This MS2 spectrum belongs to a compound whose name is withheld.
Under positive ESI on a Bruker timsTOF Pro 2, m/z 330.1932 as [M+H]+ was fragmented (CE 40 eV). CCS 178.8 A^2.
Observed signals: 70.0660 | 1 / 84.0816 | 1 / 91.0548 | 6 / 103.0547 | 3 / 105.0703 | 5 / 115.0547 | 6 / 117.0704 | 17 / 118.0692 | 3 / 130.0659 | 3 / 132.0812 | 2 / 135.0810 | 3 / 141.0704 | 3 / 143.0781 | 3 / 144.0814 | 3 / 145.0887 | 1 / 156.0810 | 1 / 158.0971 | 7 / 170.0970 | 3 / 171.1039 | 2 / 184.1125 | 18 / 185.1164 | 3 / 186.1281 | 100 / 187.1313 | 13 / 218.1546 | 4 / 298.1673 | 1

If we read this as [M+H]+, the neutral should be 330.1932 - 1.0073 = 329.1859 Da.
27 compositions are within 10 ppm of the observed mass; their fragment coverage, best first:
C17H23N5O2 +2.3 ppm, 89%
C22H23N3 -9.9 ppm, 83%
C12H21F2N9 -8.7 ppm, 81%
C15H22F3N5 +9.7 ppm, 72%
With C17H23N5O2, the peak at m/z 218.1546 becomes C14H20NO+; with C22H23N3 it stays unassigned.
Best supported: C17H23N5O2, mass error +2.3 ppm, RDBE 9.
Here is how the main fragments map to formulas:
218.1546 C14H20NO+, loss of C3H4N4O
186.1281 C13H16N+, loss of C4H8N4O2
184.1125 C13H14N+, loss of C4H10N4O2
158.0971 C11H12N+, loss of C6H12N4O2
117.0704 C9H9+, loss of C8H15N5O2
115.0547 C9H7+, loss of C8H17N5O2
105.0703 C8H9+, loss of C9H15N5O2
103.0547 C8H7+, loss of C9H17N5O2
91.0548 C7H7+, loss of C10H17N5O2; benzyl/tropylium
Substructure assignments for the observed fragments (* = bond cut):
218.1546 *C1CCCN(CC(OC)c2ccccc2)C1
186.1281 *C1CCCN(CC(*)c2ccccc2)C1
184.1125 *C1CCCN(CC(*)c2ccccc2)C1
105.0703 *CC(*)c1ccccc1
Solution: 1-[1-(2-methoxy-2-phenylethyl)piperidin-3-yl]-1H-1,2,4-triazole-3-carboxamide (C17H23N5O2), SMILES COC(CN1CCCC(n2cnc(C(N)=O)n2)C1)c1ccccc1.
